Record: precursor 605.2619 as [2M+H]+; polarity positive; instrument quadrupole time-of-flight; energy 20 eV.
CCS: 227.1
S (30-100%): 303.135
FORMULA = C16H18N2O4
